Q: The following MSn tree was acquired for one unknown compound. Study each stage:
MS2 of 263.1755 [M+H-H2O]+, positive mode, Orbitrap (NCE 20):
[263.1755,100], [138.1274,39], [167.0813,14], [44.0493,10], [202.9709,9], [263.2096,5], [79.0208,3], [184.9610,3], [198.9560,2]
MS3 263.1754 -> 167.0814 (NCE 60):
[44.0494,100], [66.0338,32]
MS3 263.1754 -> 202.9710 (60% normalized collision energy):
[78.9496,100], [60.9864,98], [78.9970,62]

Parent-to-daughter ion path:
C15H23N2O2+ -(C7H12)-> C8H11N2O2+
- State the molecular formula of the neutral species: C15H24N2O3
- Compound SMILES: CC(C)(O)C1CCN(Cc2noc3c2COCC3)CC1
